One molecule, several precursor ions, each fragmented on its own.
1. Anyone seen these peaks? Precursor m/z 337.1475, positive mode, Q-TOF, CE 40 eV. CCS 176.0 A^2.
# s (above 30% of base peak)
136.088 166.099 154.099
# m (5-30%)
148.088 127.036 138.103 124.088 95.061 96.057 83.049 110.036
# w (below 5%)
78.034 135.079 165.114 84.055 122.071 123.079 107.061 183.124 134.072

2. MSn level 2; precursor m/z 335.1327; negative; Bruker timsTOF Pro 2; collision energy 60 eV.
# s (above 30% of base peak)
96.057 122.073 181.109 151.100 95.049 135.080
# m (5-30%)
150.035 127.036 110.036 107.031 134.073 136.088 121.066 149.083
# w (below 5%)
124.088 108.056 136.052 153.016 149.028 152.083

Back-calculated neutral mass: 336.1402 from 337.1475 as [M+H]+; 336.1400 from 335.1327 as [M-H]-.
Based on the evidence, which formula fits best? C16H18F2N4O2. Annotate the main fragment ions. from the [M-H]- precursor, 181.109 C8H13N4O-, 127.036 C7H5F2-, 122.073 C6H8N3-, 96.057 C4H6N3-, 95.049 C6H7O-. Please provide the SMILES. Cc1nnc(C2OCCC2CNC(=O)Cc2ccc(F)cc2F)[nH]1.
